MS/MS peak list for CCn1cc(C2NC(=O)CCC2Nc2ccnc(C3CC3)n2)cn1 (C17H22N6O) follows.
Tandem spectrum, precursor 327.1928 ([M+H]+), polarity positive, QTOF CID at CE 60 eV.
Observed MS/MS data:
[81.045,36]
[92.050,24]
[95.062,16]
[105.045,22]
[109.076,38]
[119.061,81]
[121.077,15]
[122.072,16]
[133.076,28]
[134.071,17]
[136.088,100]
[138.103,22]
[146.072,24]
[147.056,14]
[147.092,21]
[172.087,15]
CCS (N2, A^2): 184.5
